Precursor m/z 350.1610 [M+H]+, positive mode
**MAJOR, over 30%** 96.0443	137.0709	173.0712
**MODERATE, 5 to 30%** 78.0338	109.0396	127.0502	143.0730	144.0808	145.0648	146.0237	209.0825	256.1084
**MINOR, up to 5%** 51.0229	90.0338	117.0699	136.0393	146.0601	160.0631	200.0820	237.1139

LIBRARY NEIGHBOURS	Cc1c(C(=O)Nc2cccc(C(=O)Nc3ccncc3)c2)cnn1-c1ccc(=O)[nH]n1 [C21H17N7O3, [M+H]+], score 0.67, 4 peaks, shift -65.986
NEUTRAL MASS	349.1539
CANDIDATE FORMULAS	C19H19N5O2 (-0.4 ppm), C13H26F3NO4S (+0.7 ppm), C12H24F4N3O2P (-1.4 ppm), C13H24ClF4N3O (-1.9 ppm), C8H22ClF2N9O2 (-4.5 ppm); 26 CHNOPSFCl formulas within 5 ppm
FORMULA	C19H19N5O2
PRECURSOR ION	C19H20N5O2+
GROUPS	amide; benzene ring; pyridine; pyrazole
SMILES	CCn1nc(C)cc1C(=O)Nc1cccc(C(=O)Nc2ccccn2)c1
INSTRUMENT	Orbitrap ID-X
COLLISION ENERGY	NCE 60%
